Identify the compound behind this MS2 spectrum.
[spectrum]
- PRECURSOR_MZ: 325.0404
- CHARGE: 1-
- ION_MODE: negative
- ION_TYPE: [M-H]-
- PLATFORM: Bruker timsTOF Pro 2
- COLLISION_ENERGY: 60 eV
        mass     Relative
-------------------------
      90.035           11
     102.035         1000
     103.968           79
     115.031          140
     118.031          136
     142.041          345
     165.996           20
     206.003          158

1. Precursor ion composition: C15H9N4O3S-
2. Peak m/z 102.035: C7H4N-
3. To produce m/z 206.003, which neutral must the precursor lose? C7H5NO
4. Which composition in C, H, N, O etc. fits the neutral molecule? C15H10N4O3S
5. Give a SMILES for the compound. N#Cc1cccc(S(=O)(=O)Nc2nnc(-c3ccccc3)o2)c1
